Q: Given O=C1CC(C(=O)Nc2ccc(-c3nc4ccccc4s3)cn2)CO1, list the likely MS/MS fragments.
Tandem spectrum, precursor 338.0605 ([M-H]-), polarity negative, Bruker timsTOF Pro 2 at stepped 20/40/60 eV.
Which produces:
#Product m/z|RelativeIntensity|ion
99.009|34.2|C4H3O3-
111.009|7.1|C5H3O3-
158.007|22.5|
199.034|13.1|
226.045|100.0|C12H8N3S-
237.049|3.4|
265.045|8.2|C15H9N2OS-
294.072|27.1|C16H12N3OS-
308.051|23.2|C16H10N3O2S-
338.062|18.8|C17H12N3O3S-
